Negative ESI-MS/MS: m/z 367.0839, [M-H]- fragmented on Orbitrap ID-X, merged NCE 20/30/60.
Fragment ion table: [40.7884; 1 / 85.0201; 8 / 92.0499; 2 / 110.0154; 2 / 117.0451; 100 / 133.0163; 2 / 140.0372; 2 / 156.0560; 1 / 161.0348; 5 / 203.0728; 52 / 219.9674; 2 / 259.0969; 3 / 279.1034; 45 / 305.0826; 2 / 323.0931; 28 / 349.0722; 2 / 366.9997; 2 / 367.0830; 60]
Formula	C18H13FN4O4
Smiles	N(c1ccc(C(=O)O)cc1)c1nc(Nc2cccc(C(=O)O)c2)ncc1F
